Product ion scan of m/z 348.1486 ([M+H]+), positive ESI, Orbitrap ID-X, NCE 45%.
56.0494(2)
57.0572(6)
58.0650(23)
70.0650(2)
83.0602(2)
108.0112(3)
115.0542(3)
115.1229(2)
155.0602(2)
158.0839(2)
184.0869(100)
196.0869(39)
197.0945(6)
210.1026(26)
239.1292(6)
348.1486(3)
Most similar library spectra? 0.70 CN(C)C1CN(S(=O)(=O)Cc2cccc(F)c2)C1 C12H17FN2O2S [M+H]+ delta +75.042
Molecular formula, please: C16H21N5O2S
Deduce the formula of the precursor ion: C16H22N5O2S+
Propose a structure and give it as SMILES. CN(C)S(=O)(=O)N(C)C1CN(c2ccc(-c3ccccc3)nn2)C1
